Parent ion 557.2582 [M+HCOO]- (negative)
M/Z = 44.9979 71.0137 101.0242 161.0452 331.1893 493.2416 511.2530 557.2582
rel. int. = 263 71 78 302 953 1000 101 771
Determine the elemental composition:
C26H40O10
Annotate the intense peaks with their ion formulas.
511.2530 C26H39O10-; 493.2416 C26H37O9-; 331.1893 C20H27O4-; 161.0452 C6H9O5-; 44.9979 CHO2-
Class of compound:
Organooxygen compounds / Carbohydrates and carbohydrate conjugates
Predicted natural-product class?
Terpenoids / Diterpenoids / Labdane diterpenoids
What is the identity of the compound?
3-O-beta-D-Glucopyranosylandrographolide
Annotated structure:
C=C1CCC2C(C)(CO)C(OC3OC(CO)C(O)C(O)C3O)CCC2(C)C1CC=C1C(=O)OCC1O
MS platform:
Orbitrap ID-X
Collision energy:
20% (normalized)
